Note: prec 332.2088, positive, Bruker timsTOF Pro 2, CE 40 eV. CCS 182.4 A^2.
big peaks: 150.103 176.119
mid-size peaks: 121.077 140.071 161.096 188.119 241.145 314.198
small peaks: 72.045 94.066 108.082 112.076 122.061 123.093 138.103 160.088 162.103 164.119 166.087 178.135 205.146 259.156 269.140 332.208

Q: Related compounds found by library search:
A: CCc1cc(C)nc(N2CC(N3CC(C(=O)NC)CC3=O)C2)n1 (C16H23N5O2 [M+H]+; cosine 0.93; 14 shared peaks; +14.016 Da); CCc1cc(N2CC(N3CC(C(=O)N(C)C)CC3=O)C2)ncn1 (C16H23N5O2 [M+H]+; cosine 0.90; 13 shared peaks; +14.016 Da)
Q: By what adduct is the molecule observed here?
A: [M+H-H2O]+
Q: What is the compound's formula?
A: C17H27N5O3
Q: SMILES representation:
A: COC1CCCCN(CC(=O)N2CCN(c3cnn(C)c3)CC2)C1=O
